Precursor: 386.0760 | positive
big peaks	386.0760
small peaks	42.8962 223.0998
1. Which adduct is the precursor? [M+H]+
2. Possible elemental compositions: C16H20ClN3O2S2 (+0.5 ppm), C12H21FN3O4PS2 (-2.1 ppm), C12H18F6NO2PS (-3.3 ppm), C11H21Cl2F3N3O2P (-3.5 ppm); 94 CHNOPSFCl formulas within 5 ppm
3. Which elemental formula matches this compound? C16H20ClN3O2S2
4. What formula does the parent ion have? C16H21ClN3O2S2+
5. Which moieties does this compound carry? tertiary amine; aniline nitrogen; sulfonamide; benzene ring; piperazine; thiophene; aryl chloride
6. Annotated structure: O=S(=O)(NCCN1CCN(c2ccc(Cl)cc2)CC1)c1cccs1
7. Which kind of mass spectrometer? Orbitrap ID-X
8. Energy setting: 20% (normalized)
